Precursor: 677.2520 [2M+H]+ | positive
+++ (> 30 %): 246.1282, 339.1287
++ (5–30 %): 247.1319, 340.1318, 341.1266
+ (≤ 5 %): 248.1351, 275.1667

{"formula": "C15H19FN4O2S", "smiles": "CCS(=O)(=O)Nc1cc(-c2nnc3n2CCCCC3)ccc1F", "instrument": "Bruker timsTOF Pro 2", "collision_energy": "60 eV", "ccs": "244.7"}
